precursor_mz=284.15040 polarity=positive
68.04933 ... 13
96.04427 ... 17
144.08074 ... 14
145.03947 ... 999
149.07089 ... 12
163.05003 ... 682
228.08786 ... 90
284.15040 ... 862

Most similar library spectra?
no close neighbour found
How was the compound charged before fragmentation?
[M+H]+
Which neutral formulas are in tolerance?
C15H17N5O (-0.7 ppm), C15H25NS2 (+1.0 ppm), C10H17F4N5 (+3.9 ppm), C14H21NO5 (+4.1 ppm); 9 CHNOPSFCl formulas within 5 ppm
Molecular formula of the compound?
C15H17N5O
Major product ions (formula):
228.08786 C11H10N5O+, 145.03947 C8H5N2O+
Which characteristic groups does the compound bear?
amide; pyridine; imidazole; pyrazole
Connectivity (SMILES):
CC(C)Cn1cc(NC(=O)c2ncn3ccccc23)cn1
Instrument:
Orbitrap ID-X
Which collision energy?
NCE 20
